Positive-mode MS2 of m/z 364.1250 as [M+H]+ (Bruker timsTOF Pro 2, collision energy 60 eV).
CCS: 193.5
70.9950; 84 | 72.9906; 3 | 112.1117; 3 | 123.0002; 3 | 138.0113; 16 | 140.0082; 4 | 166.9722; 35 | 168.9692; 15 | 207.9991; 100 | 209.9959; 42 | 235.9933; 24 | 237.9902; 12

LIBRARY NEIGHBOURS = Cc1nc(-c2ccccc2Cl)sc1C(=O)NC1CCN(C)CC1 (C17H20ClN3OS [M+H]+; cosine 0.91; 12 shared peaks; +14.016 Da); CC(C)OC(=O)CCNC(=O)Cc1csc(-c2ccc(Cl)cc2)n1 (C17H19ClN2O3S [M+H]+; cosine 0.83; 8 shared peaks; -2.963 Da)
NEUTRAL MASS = 363.1172
FORMULA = C18H22ClN3OS
FRAGMENTS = 235.9933 C11H7ClNOS+, 207.9991 C10H7ClNS+
RDBE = 9
NAME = 1-{1-[2-(3-chlorophenyl)-4-methyl-1,3-thiazole-5-carbonyl]piperidin-3-yl}ethan-1-amine
SMILES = Cc1nc(-c2cccc(Cl)c2)sc1C(=O)N1CCCC(C(C)N)C1
